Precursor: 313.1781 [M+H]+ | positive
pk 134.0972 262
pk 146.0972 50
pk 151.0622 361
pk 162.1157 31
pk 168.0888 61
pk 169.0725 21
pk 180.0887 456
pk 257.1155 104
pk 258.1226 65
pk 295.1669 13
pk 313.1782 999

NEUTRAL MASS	312.1699
CANDIDATE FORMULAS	C16H20N6O (+3.1 ppm), C10H22F2N6O3 (-4.2 ppm), C13H26F2N2O2S (+8.1 ppm), C18H29ClS (+9.5 ppm); 30 CHNOPSFCl formulas within 10 ppm
FORMULA	C16H20N6O
RDBE	10
SMILES	CC1(C)CN(C(=O)c2nc3n(n2)CCCN3)C1c1ccncc1
INSTRUMENT	Bruker timsTOF Pro 2
COLLISION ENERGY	20 eV
CCS	174.5
